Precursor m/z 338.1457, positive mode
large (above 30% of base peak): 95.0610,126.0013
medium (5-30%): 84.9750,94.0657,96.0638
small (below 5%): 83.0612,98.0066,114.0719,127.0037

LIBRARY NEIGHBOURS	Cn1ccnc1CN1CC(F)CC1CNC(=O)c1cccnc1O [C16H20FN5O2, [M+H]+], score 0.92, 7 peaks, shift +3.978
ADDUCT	[M+H]+
FORMULA	C15H20FN5OS
SMILES	Cc1nscc1C(=O)NCC1CC(F)CN1Cc1nccn1C
INSTRUMENT	Bruker timsTOF Pro 2
COLLISION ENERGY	60 eV
CCS	174.5
